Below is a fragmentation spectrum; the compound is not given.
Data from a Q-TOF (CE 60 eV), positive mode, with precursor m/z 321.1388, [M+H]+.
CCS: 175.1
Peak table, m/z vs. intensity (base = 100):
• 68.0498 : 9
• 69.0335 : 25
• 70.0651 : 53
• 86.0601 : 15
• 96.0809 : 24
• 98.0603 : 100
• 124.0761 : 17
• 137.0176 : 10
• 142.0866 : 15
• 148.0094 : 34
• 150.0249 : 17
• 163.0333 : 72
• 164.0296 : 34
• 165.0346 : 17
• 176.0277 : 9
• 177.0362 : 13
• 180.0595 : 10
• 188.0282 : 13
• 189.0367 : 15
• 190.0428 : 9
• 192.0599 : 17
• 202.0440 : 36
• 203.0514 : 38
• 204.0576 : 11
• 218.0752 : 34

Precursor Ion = C15H21N4O2S+
Fragments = 218.0752 C11H12N3S+; 202.0440 C10H8N3S+; 164.0296 C7H6N3S+; 163.0333 C8H7N2S+; 148.0094 C7H4N2S+; 98.0603 C5H8NO+; 70.0651 C4H8N+; 69.0335 C4H5O+
Formula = C15H20N4O2S
Rdbe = 8
Smiles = CCc1cc2c(NCC(O)CN3CCCC3=O)ncnc2s1
